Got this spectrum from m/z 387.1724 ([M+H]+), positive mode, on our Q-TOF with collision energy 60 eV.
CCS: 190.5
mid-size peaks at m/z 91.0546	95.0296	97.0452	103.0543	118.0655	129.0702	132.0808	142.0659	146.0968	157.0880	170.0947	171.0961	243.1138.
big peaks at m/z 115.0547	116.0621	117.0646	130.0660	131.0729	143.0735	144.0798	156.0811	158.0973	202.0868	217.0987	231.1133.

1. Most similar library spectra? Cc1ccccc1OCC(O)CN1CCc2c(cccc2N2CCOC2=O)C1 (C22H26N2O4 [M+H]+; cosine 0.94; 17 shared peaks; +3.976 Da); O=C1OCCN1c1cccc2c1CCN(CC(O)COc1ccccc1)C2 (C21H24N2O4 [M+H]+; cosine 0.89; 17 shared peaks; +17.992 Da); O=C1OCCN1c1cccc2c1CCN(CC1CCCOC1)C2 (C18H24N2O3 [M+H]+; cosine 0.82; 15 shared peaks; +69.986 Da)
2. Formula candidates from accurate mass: C24H22F4 (-1.7 ppm), C21H23FN2O4 (+2.4 ppm), C17H19FN8O2 (+9.4 ppm); 106 CHNOPSFCl formulas within 10 ppm
3. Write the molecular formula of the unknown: C21H23FN2O4
4. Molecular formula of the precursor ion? C21H24FN2O4+
5. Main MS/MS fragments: 158.0973 C8H13FNO+, 143.0735 C10H9N+, 115.0547 C9H7+
6. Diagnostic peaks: 91.0546 = benzyl/tropylium
7. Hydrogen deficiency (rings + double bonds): 11
8. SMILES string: c1ccc2c(c1N1CCOC1=O)CCN(CC(O)COc1ccc(F)cc1)C2
